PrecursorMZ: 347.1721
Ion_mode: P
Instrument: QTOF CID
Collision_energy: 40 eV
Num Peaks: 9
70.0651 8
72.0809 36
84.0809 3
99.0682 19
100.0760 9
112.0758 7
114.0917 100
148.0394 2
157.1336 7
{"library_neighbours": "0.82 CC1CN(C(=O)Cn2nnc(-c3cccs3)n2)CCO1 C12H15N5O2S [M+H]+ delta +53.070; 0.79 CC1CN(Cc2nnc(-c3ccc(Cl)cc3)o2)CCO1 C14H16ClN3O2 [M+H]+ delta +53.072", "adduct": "[M+H]+", "formula": "C17H22N4O4", "fragments": "157.1336 C8H17N2O+, 114.0917 C6H12NO+, 112.0758 C6H10NO+, 100.0760 C5H10NO+, 84.0809 C5H10N+, 72.0809 C4H10N+, 70.0651 C4H8N+", "smiles": "CN(CCN1CCOCC1)Cc1nc(-c2ccc3c(c2)OCO3)no1"}
